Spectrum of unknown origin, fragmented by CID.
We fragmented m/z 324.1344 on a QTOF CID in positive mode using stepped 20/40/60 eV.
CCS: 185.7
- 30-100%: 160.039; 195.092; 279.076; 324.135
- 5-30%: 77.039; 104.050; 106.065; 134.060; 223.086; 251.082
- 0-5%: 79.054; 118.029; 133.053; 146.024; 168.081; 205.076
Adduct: [M+H]+
Formula: C18H17N3O3
Smiles: c1ccc(NC(=O)c2cc3nc(C)ccc3o2)cc1C(=O)NCC
